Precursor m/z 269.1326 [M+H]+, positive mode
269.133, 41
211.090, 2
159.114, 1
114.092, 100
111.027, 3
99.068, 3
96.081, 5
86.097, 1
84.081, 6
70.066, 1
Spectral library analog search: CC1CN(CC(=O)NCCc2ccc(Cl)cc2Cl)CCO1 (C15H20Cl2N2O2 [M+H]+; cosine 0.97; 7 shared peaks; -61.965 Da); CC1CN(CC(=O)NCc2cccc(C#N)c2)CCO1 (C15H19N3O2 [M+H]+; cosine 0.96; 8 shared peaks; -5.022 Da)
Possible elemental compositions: C21H16 (+0.5 ppm), C13H20N2O2S (+2.9 ppm), C12H22ClFO3 (+4.4 ppm), C11H22FO4P (+5.0 ppm), C10H18F2N2O4 (+6.9 ppm); 19 CHNOPSFCl formulas within 10 ppm
What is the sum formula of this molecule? C13H20N2O2S
Compound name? 2-(2-methylmorpholin-4-yl)-N-[2-(thiophen-2-yl)ethyl]acetamide
Structure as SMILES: O1CCN(CC(=O)NCCc2cccs2)CC1C
MS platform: Bruker timsTOF Pro 2
Which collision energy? stepped 20/40/60 eV
CCS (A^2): 161.7
